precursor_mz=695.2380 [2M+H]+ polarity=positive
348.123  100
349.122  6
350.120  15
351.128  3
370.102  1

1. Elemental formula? C16H18ClN5O2
2. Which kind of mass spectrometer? Bruker timsTOF Pro 2
3. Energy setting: 20 eV
4. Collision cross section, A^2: 251.9
